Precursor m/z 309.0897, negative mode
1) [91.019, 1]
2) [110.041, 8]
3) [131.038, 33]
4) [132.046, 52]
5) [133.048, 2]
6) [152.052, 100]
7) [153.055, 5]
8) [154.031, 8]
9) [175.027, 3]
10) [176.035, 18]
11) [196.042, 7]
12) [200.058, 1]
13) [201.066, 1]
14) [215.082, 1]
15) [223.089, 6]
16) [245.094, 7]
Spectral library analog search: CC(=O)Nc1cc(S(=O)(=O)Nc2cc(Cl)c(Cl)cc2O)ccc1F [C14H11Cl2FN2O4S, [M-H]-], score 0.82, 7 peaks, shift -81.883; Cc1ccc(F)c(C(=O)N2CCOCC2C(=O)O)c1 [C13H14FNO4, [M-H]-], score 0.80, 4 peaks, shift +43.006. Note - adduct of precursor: [M-H]-. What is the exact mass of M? 310.0965. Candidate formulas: C14H15FN2O5 (+1.5 ppm), C12H20FO6P (-3.8 ppm), C9H19Cl2F3N4 (+10.0 ppm); 55 CHNOPSFCl formulas within 10 ppm. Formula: C14H15FN2O5. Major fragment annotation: 152.052 C8H7FNO-; 132.046 C8H6NO-; 131.038 C8H5NO-. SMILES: CC(=O)Nc1cc(C(=O)N2CCOCC2C(=O)O)ccc1F. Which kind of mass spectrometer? Bruker timsTOF Pro 2. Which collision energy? 40 eV. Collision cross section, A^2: 166.9.
